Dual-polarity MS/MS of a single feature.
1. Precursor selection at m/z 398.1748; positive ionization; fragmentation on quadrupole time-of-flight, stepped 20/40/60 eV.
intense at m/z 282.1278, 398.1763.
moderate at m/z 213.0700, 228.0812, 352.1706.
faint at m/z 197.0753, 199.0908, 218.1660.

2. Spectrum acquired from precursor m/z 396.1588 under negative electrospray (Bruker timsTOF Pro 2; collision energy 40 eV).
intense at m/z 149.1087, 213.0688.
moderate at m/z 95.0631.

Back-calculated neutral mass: 397.1675 from 398.1748 as [M+H]+, 397.1661 from 396.1588 as [M-H]-.
Formula: C18H27N3O5S
Fragments: from the [M-H]- precursor, 213.0688 C9H13N2O2S-, 149.1087 C9H13N2-, 95.0631 C5H7N2-
Smiles: CCc1nc(S(=O)(=O)N2CCC(C3CCCO3)C2C(=O)O)cn1CC1CC1
